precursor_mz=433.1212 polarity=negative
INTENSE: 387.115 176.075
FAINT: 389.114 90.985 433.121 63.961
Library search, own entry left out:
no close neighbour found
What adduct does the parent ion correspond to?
[M+HCOO]-
Q: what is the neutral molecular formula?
C17H25ClN2O4S
Top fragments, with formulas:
387.115 C17H24ClN2O4S-, 176.075 C7H14NO2S-
Can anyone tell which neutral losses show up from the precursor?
CH2O2 (formic acid from the adduct) to 387.115
Can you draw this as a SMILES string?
COC(CNC(=O)N1CCC(C)(C)S(=O)(=O)CC1)c1ccc(Cl)cc1
Instrument:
Bruker timsTOF Pro 2
Which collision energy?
stepped 20/40/60 eV
Collision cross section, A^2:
206.7
